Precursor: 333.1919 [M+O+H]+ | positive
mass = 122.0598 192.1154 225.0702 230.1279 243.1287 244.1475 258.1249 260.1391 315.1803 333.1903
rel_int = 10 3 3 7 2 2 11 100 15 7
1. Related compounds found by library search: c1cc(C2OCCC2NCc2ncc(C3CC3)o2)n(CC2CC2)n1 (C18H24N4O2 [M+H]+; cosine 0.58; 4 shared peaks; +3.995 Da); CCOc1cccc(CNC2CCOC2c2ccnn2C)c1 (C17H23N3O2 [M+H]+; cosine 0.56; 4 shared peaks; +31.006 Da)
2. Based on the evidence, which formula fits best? C17H24N4O2
3. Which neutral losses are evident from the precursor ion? H2O (water) to 315.1803
4. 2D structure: Cc1nn(Cc2ncc(C3CC3)o2)c(C)c1C1COCCN1C
5. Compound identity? 3-{1-[(5-cyclopropyl-1,3-oxazol-2-yl)methyl]-3,5-dimethyl-1H-pyrazol-4-yl}-4-methylmorpholine
6. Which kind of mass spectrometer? Bruker timsTOF Pro 2
7. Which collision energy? 20 eV
8. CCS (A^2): 185.3
